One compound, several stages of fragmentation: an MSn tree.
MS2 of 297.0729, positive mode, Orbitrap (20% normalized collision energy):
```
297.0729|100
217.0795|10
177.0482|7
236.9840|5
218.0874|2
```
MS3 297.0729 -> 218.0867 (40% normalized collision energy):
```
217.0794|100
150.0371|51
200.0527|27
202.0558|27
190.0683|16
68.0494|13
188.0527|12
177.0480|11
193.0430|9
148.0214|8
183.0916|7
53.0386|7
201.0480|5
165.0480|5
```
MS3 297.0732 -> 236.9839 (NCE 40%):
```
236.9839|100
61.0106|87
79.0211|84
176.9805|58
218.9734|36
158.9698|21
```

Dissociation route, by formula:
C13H17N2O2S2+ -(CH3O2S)-> C12H14N2S+
1. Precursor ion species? [M+H]+
2. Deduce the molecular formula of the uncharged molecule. C13H16N2O2S2
3. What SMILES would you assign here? S(C)(=O)(=O)C1CCN(c2nc3cccc(C)c3s2)C1
